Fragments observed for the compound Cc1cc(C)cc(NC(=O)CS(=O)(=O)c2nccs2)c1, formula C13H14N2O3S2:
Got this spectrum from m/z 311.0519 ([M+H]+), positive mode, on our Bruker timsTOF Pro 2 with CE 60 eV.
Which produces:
77.039 (I=44)[C6H5+] 79.055 (I=38) 83.991 (I=100)[C3H2NS+] 103.055 (I=34)[C8H7+] 105.071 (I=98)[C8H9+] 106.067 (I=41) 107.073 (I=88)[C7H9N+] 122.097 (I=36)[C8H12N+]
